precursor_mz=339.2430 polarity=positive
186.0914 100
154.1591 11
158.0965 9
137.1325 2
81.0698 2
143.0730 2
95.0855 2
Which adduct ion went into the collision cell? [M+H]+
Neutral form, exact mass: 338.2358
Formula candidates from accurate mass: C22H30N2O (-0.3 ppm), C14H34N4O3S (+1.7 ppm), C19H31FN2O2 (-3.6 ppm); 7 CHNOPSFCl formulas within 5 ppm
What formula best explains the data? C22H30N2O
Ion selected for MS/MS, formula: C22H31N2O+
Fragmentation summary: 186.0914 C12H12NO+; 158.0965 C11H12N+; 154.1591 C10H20N+
How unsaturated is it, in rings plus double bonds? 9
Moieties: tertiary amine, benzene ring, pyridine, pyrrolidine
Identify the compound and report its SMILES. Cc1[nH]c2c(C)cccc2c(=O)c1CN1CC2(C)CC1CC(C)(C)C2
Instrument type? Orbitrap ID-X
Energy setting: 60% (normalized)
